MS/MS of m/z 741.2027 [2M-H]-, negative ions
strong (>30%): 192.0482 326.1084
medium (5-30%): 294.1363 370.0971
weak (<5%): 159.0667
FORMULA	C17H17N5O3S
FRAGMENTS	326.1084 C16H16N5OS-
SMILES	n12nc(SCc3ccc(C(N)=O)cc3)nc1nc(C)c(CC(=O)O)c2C
NAME	2-(2-{[(4-carbamoylphenyl)methyl]sulfanyl}-5,7-dimethyl-[1,2,4]triazolo[1,5-a]pyrimidin-6-yl)acetic acid
INSTRUMENT	Bruker timsTOF Pro 2
COLLISION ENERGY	stepped 20/40/60 eV
CCS	251.2
